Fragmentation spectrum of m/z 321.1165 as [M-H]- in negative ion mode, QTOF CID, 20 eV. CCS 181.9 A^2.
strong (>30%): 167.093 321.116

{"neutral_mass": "322.1241", "formula": "C15H16F2N4O2", "groups": "amide, benzene ring, aryl fluoride", "smiles": "c1cc(F)c(CC(=O)NCC2CCOC2c2ncn[nH]2)cc1F", "name": "2-(2,5-difluorophenyl)-N-{[(2S,3S)-2-(1H-1,2,4-triazol-5-yl)oxolan-3-yl]methyl}acetamide"}
